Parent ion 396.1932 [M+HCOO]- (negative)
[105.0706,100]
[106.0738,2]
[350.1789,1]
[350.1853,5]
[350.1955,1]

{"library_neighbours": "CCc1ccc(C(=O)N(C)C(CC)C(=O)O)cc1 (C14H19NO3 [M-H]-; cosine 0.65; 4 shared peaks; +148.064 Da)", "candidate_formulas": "C21H25N3O2 (+0.9 ppm), C14H25N9S (-1.0 ppm), C11H26FN9OS (-4.3 ppm), C9H22F5N9 (+9.0 ppm), C16H23F2N7 (-9.4 ppm); 31 CHNOPSFCl formulas within 10 ppm", "formula": "C21H25N3O2", "fragments": "350.1853 C21H24N3O2-, 105.0706 C8H9-", "groups": "amide; lactam; benzene ring; pyridine", "smiles": "CCN1C(=O)CC(CNC(=O)Cc2ccccc2C)C1c1cccnc1", "instrument": "Bruker timsTOF Pro 2", "collision_energy": "40 eV", "ccs": "194.2"}
